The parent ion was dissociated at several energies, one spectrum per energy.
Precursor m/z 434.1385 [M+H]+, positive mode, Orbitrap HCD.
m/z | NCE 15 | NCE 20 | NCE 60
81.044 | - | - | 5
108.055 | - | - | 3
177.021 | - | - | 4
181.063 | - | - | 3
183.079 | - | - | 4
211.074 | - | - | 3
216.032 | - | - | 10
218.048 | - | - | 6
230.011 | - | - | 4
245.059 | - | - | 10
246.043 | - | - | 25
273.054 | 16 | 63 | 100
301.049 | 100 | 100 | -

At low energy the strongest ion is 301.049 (C14H10ClN4O2+), but at high energy 273.054 (C13H10ClN4O+) outgrows it.
formula: C23H20ClN5O2
smiles: Cc1nn(CC(=O)N2CCCc3ccccc32)c(=O)c2c1cnn2-c1cccc(Cl)c1
